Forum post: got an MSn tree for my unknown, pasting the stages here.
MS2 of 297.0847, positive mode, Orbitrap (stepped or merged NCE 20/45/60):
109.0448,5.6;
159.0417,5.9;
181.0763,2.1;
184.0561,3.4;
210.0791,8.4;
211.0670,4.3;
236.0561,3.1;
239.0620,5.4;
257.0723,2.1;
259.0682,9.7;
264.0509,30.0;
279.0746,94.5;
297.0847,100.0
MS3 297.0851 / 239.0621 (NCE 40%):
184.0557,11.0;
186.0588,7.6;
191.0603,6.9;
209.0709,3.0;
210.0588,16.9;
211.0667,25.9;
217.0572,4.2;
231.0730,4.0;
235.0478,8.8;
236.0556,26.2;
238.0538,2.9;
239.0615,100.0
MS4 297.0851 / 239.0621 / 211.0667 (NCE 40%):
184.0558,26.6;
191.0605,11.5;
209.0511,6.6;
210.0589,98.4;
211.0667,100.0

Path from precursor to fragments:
C14H12F3N2O2+, minus F2H4O gives C14H8FN2O+, minus CO gives C13H8FN2+
Adduct	[M+H]+
Formula	C14H11F3N2O2
Class	Trifluoromethylbenzenes
Smiles	Cc1c(Nc2ncccc2C(=O)O)cccc1C(F)(F)F
Name	Flunixin
